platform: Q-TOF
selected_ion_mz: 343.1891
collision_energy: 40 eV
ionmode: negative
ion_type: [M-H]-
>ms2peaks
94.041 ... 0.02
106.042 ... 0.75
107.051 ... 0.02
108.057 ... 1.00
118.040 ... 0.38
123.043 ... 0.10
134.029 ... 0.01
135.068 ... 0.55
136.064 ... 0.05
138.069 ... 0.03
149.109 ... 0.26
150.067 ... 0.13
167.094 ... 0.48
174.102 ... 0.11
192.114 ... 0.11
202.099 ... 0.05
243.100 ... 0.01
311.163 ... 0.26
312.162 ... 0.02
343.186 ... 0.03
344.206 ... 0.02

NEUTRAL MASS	344.1961
PRECURSOR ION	C17H23N6O2-
FRAGMENTS	311.163 C16H19N6O-, 167.094 C7H11N4O-, 150.067 C7H8N3O-, 149.109 C9H13N2-, 135.068 C6H7N4-, 118.040 C6H4N3-, 108.057 C5H6N3-, 106.042 C5H4N3-
NEUTRAL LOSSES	CH4O (methanol) to 311.163
FORMULA	C17H24N6O2
RDBE	9
GROUPS	amide, methoxy, pyrrolidine, pyrazole
SMILES	N1(C(=O)c2cnn(C3CCCC3)c2C)CC(OC)CC1c1ncn[nH]1
